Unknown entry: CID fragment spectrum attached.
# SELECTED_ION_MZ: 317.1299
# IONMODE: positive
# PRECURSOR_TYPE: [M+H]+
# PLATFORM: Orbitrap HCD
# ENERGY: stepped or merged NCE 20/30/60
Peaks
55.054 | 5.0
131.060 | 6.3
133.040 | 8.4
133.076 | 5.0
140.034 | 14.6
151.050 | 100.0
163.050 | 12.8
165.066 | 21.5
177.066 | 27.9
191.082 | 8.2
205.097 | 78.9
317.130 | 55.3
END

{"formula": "C17H17FN2O3", "name": "6-[4-(4-fluorophenoxy)piperidin-1-yl]pyridine-3-carboxylic acid", "smiles": "O=C(O)c1ccc(N2CCC(Oc3ccc(F)cc3)CC2)nc1"}
